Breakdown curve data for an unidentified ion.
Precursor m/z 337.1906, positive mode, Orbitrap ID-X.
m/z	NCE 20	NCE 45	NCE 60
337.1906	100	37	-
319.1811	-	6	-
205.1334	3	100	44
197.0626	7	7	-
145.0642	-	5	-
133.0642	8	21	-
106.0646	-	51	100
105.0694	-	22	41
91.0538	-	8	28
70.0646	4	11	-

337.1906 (C21H25N2O2+) is most intense at low collision energy but is overtaken by 106.0646 (C7H8N+) at high collision energy.
{"adduct": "[M+H]+", "formula": "C21H24N2O2", "smiles": "Cc1cc(NC(=O)CCc2ccccc2)ccc1N1CCCCC1=O"}
